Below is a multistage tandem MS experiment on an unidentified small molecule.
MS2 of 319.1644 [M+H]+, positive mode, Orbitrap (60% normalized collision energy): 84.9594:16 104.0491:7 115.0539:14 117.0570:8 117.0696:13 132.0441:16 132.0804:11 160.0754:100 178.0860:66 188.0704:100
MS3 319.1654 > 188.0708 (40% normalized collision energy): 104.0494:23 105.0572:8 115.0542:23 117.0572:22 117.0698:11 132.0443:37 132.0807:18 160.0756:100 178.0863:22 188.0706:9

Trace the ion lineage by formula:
C17H23N2O4+ -(C6H13NO2)-> C11H10NO2+
formula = C17H22N2O4
smiles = O=C(NC1(CO)CCOCC1)c1cccc(N2CCCC2=O)c1
